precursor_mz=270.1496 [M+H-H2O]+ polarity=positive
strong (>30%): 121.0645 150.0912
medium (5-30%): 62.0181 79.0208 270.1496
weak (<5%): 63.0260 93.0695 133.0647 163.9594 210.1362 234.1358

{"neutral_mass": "287.1521", "formula": "C17H21NO3", "fragments": "150.0912 C9H12NO+; 121.0645 C8H9O+; 93.0695 C7H9+", "groups": "phenol, alcohol, secondary amine, benzene ring", "name": "ritodrine", "smiles": "N(CCc1ccc(O)cc1)C(C)C(O)c1ccc(O)cc1", "instrument": "Orbitrap ID-X", "collision_energy": "30% (normalized)"}
